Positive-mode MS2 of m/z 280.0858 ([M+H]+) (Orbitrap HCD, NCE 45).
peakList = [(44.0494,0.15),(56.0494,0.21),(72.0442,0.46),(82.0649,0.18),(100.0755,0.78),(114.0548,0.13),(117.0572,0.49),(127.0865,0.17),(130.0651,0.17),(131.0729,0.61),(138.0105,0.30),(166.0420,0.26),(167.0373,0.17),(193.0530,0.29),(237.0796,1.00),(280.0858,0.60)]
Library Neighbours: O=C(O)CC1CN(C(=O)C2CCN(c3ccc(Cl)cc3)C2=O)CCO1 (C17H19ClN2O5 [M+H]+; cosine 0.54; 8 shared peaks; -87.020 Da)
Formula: C13H14ClN3O2
Precursor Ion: C13H15ClN3O2+
Fragments: 237.0796 C12H14ClN2O+, 117.0572 C8H7N+, 100.0755 C5H10NO+
Smiles: N1(c2ccc(Cl)cc2)CC(N2CCOCC2)=NC1=O
Name: Imepitoin
